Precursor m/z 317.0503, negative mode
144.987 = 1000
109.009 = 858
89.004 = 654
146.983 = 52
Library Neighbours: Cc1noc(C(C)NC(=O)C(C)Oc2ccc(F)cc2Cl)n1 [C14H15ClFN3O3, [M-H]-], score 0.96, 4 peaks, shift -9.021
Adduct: [M-H]-
Neutral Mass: 318.0571
Formula: C16H12ClFN2O2
Fragments: 144.987 C6H3ClFO-, 109.009 C6H2FO-, 89.004 C6HO-
Smiles: N#CCc1ccc(NC(=O)COc2ccc(F)cc2Cl)cc1
Instrument: Bruker timsTOF Pro 2
Collision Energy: 60 eV
Ccs: 176.5
